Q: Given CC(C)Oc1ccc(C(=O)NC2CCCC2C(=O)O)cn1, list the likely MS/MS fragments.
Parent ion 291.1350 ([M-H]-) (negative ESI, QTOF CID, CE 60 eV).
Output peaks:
(76.018,7%); (93.021,100%); (94.029,58%) (C5H4NO-); (135.021,11%) (C6H3N2O2-); (136.076,12%) (C8H10NO-); (204.084,4%)
Ion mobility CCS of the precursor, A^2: 191.0
